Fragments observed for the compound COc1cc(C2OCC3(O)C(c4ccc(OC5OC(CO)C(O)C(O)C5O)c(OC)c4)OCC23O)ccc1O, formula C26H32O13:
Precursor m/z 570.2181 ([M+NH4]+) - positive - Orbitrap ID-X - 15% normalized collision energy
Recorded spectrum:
Mass:
147.0441, 167.0704, 179.0705, 180.0869, 195.0654, 249.0759, 355.1183, 373.1288
RA:
12, 9, 100, 5, 8, 2, 8, 8
label:
C9H7O2+, C9H11O3+, C10H11O3+, -, C10H11O4+, C13H13O5+, C20H19O6+, C20H21O7+
